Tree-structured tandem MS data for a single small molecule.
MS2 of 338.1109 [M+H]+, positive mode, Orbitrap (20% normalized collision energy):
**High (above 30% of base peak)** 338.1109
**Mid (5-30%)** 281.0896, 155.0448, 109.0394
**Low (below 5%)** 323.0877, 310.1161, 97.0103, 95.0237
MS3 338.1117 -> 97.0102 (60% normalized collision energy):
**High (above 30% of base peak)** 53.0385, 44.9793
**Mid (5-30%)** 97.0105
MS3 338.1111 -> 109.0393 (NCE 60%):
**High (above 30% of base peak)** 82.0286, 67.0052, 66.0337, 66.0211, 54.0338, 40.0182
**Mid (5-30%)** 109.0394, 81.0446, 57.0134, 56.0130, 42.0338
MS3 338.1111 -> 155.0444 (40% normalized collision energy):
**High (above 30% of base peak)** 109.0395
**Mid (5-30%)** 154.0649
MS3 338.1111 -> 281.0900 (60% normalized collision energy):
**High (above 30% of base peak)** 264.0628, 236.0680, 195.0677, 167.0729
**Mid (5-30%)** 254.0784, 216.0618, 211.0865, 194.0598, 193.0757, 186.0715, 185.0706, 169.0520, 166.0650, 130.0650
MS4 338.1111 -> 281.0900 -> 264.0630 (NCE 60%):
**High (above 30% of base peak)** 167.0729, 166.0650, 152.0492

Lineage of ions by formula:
C16H15F3N3O2+ -(C11H10F3NO)-> C5H5N2O+
C16H15F3N3O2+ -(C2H3NO)-> C14H12F3N2O+ -(H3N)-> C14H9F3NO+
Q: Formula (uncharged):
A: C16H14F3N3O2
Q: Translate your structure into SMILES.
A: COc1nccc(C(=O)N2CCC(C(F)(F)F)c3ccccc32)n1
